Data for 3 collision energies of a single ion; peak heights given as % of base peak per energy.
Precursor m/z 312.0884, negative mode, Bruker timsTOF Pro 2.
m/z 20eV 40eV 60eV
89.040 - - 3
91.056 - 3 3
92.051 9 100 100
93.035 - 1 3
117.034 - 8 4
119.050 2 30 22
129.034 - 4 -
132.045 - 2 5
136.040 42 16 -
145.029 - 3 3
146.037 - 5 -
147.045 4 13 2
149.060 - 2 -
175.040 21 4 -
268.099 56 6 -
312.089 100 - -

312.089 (C17H14NO5-) dominates at low energy and 92.051 (C6H6N-) at high energy.
Q: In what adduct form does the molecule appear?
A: [M-H]-
Q: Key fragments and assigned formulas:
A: 268.099 C16H14NO3-; 175.040 C10H7O3-; 147.045 C9H7O2-; 136.040 C7H6NO2-; 119.050 C8H7O-; 92.051 C6H6N-
Q: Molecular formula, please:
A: C17H15NO5
Q: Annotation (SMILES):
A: c1c(CCC(=O)Nc2ccccc2C(=O)O)ccc2c1OCO2
